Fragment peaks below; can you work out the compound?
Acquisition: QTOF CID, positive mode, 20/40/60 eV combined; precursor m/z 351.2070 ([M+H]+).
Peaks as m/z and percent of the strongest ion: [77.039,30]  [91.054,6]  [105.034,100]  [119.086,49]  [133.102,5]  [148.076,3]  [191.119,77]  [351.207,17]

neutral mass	350.1994
formula	C22H26N2O2
groups	amide; benzene ring; piperazine
smiles	c1cc(C)cc(C)c1CCC(=O)N1CCN(C(=O)c2ccccc2)CC1
